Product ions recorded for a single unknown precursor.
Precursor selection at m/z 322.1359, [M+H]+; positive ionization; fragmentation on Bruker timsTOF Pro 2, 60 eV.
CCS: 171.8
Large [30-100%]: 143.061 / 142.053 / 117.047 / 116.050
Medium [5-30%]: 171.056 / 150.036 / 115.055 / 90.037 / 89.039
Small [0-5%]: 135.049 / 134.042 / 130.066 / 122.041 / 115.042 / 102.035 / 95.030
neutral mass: 321.1277
precursor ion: C19H17FN3O+
formula: C19H16FN3O
groups: amide; benzene ring; pyrazole; aryl fluoride
smiles: O=C(c1cccc(-n2cccn2)c1)N1CCCc2cc(F)ccc21
